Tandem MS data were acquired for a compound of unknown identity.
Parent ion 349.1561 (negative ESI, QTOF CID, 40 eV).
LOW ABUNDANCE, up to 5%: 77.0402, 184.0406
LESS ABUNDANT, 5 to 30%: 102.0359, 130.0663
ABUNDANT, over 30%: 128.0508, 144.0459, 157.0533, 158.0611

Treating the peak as [M-H]- leaves a neutral of 349.1561 + 1.0073 = 350.1634 Da.
formula_candidates=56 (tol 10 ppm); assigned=C21H22N2O3; error=+1.0 ppm; rdbe=12
Subformula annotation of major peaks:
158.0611 C10H8NO-, loss of C11H13NO2
157.0533 C10H7NO-, loss of C11H14NO2
144.0459 C9H6NO-, loss of C12H15NO2
130.0663 C9H8N-, loss of C12H13NO3
128.0508 C9H6N-, loss of C12H15NO3
Structural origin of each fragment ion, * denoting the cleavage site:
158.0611 *Cn1ccc(=O)c2ccccc21
157.0533 *Cn1ccc(=O)c2ccccc21
144.0459 *n1ccc(=O)c2ccccc21
Note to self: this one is CCOc1ccc(C(C)NC(=O)Cn2ccc(=O)c3ccccc32)cc1, C21H22N2O3.
